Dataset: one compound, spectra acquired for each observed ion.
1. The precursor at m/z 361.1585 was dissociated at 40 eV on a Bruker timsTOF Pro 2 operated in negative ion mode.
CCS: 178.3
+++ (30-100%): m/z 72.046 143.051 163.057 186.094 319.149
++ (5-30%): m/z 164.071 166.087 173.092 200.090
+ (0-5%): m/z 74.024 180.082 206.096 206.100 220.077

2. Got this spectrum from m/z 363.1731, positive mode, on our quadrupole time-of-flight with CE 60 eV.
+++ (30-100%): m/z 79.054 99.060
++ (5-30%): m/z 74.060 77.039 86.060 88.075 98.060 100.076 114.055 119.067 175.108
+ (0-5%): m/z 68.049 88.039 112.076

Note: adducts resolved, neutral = 362.1658 from 361.1585 as [M-H]-, 362.1658 from 363.1731 as [M+H]+.
Formula	C16H24F2N2O5
Fragments	from the [M-H]- precursor, 319.149 C14H21F2N2O4-, 186.094 C9H13FNO2-, 173.092 C7H13N2O3-, 163.057 C7H9F2O2-, 72.046 C3H6NO-
Smiles	CC(=O)N(CC(=O)O)CC1CN(C(=O)C2CCC(F)(F)CC2)CCO1
